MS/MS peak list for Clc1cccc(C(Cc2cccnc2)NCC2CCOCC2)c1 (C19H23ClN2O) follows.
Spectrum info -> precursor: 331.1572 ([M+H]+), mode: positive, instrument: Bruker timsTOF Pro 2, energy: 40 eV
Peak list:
+++ [>30%]	180.082 [C13H10N+], 216.058 [C13H11ClN+]
++ [5-30%]	94.066 [C6H8N+], 199.032 [C13H8Cl+], 201.034, 214.042 [C13H9ClN+]
+ [<5%]	99.081 [C6H11O+], 149.016 [C9H6Cl+], 153.071, 154.078, 238.100 [C13H17ClNO+]
Collision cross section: 177.7
